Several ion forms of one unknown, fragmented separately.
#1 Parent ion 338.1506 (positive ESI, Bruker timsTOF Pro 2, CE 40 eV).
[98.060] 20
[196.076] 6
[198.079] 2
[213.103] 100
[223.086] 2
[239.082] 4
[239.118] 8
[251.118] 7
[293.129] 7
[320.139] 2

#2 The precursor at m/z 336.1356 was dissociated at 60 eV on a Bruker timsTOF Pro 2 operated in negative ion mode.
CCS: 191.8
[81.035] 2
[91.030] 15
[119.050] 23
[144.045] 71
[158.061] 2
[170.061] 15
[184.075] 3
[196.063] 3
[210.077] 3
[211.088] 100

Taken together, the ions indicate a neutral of 337.1433 from 338.1506 as [M+H]+; 337.1429 from 336.1356 as [M-H]-.
Molecular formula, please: C19H19N3O3
Exercise: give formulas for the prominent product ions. from the [M-H]- precursor, 211.088 C13H11N2O-, 170.061 C11H8NO-, 144.045 C9H6NO-, 119.050 C8H7O-, 91.030 C5H3N2-
What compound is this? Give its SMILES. O=C1CCCC(C(=O)Nc2cccc(-c3ccc4c(c3)CCO4)n2)N1
